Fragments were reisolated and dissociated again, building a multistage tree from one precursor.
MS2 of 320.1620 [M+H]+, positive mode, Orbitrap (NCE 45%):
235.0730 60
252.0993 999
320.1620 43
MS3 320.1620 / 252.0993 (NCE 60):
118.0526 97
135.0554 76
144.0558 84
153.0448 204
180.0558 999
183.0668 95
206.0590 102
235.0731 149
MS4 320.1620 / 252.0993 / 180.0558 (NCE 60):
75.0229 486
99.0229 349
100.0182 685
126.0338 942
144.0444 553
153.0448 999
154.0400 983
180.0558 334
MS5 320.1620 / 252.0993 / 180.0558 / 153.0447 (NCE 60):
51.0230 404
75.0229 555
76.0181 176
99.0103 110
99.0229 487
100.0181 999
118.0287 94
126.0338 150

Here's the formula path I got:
C17H18N7+, minus C5H8 gives C12H10N7+
Formula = C17H17N7
Class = Pyridines and derivatives / Pyrazolylpyridines
Smiles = C1CCC(n2nc(-c3cnc4[nH]ccc4c3)c3c(N)ncnc32)C1
